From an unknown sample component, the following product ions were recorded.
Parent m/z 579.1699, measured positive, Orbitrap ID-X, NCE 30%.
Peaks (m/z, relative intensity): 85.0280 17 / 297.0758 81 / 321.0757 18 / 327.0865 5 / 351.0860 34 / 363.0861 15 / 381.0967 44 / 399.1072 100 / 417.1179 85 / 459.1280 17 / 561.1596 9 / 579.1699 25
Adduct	[M+H]+
Neutral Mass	578.1636
Precursor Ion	C27H31O14+
Fragments	417.1179 C21H21O9+, 399.1072 C21H19O8+, 297.0758 C17H13O5+
Formula	C27H30O14
Groups	phenol, alcohol, glycoside, benzene ring
Smiles	O=c1c(-c2ccc(OC3OC(CO)C(O)C(O)C3O)cc2)coc2c(C3OC(CO)C(O)C(O)C3O)c(O)ccc12
